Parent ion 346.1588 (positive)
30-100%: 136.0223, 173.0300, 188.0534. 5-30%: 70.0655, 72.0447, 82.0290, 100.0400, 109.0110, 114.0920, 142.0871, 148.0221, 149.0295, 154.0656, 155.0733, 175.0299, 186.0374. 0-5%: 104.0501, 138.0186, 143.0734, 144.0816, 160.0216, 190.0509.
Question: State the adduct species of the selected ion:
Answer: [M+H]+
Question: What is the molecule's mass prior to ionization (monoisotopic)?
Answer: 345.1511
Question: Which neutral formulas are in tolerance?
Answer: C18H23N3O2S (+1.2 ppm), C13H26F3N3S2 (-1.5 ppm), C23H20FNO (-4.0 ppm), C12H28ClN3O4S (+7.6 ppm); 58 CHNOPSFCl formulas within 10 ppm
Question: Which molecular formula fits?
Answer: C18H23N3O2S
Question: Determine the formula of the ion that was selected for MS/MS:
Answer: C18H24N3O2S+
Question: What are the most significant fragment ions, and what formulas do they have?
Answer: 188.0534 C11H10NS+, 173.0300 C10H7NS+, 136.0223 C7H6NS+
Question: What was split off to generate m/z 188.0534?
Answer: C7H14N2O2
Question: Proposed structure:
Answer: CCCNC(=O)CCC(=O)N1CCCC1c1nc2ccccc2s1
Question: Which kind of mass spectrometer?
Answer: Bruker timsTOF Pro 2
Question: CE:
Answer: 60 eV
Question: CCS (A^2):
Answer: 179.2
